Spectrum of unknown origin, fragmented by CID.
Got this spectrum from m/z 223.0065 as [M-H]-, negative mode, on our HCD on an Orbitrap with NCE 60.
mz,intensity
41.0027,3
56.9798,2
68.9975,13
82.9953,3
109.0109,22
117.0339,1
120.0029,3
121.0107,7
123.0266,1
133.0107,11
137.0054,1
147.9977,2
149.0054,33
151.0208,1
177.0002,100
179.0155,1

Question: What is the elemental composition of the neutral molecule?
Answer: C10H8O4S
Question: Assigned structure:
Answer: O=C(O)C(O)c1ccc(O)c2ccsc12
Question: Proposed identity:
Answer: 2-Hydroxy-2-(4-hydroxybenzo[b]thiophen-7-yl)acetic acid
